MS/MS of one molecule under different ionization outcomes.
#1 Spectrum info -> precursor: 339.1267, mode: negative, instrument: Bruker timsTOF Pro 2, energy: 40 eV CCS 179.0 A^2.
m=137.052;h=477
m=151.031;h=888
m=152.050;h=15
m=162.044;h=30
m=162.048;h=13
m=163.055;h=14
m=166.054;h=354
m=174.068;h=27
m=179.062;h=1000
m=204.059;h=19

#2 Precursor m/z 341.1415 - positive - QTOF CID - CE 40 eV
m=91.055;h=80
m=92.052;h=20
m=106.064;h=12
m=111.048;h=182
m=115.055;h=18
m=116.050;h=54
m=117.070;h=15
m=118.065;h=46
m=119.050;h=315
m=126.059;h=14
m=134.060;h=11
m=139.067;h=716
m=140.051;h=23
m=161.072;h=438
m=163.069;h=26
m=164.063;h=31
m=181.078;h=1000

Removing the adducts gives 340.1340 from 339.1267 as [M-H]-; 340.1342 from 341.1415 as [M+H]+.
{"formula": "C18H17FN4O2", "fragments": "from the [M+H]+ precursor, 181.078 C9H10FN2O+, 139.067 C7H8FN2+, 119.050 C8H7O+, 111.048 C6H6FN+, 91.055 C7H7+", "smiles": "c1(NC(C)=O)ccc(F)c(NCc2nnc(-c3ccccc3C)o2)c1"}
